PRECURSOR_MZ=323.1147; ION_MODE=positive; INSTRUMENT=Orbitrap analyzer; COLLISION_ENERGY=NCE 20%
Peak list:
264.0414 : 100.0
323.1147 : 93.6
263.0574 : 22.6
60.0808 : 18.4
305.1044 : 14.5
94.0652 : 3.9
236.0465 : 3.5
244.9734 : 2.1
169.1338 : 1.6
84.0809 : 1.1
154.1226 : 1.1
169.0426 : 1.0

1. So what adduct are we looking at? [M+H]+
2. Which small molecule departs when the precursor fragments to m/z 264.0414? C3H9N
3. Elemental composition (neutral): C12H17F3N4OS
4. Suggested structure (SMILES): CCCNC(=O)C1CCCN(c2nc(C(F)(F)F)ns2)C1
